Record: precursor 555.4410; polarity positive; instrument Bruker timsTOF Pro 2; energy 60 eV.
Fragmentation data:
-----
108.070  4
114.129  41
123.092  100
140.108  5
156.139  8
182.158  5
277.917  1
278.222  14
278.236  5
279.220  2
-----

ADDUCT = [2M+H]+
NEUTRAL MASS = 277.2154
FORMULA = C16H27N3O
PRECURSOR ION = C32H55N6O2+
SMILES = CCC1CCCN(C(=O)CC(C)c2c(C)n[nH]c2C)C1
